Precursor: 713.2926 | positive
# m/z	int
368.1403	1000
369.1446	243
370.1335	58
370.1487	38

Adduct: [2M+Na]+
Formula: C18H23N3O2S
Fragments: 368.1403 C18H23N3NaO2S+
Instrument: Bruker timsTOF Pro 2
Collision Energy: 40 eV
Ccs: 262.6
